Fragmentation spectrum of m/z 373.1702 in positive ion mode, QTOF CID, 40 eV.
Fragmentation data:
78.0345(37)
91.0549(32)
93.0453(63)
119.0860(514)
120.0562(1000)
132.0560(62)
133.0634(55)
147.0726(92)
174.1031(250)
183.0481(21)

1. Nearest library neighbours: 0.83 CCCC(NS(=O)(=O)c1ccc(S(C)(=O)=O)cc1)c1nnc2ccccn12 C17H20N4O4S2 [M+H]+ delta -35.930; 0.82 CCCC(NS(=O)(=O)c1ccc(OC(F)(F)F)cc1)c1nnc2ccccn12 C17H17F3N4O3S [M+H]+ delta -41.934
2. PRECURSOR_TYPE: [M+H]+
3. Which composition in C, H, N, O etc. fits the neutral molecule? C19H24N4O2S
4. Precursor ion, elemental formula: C19H25N4O2S+
5. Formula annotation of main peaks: 174.1031 C10H12N3+, 120.0562 C6H6N3+, 119.0860 C9H11+
6. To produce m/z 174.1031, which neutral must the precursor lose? C9H13NO2S
7. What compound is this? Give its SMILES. CCCC(NS(=O)(=O)c1c(C)cc(C)cc1C)c1nnc2ccccn12
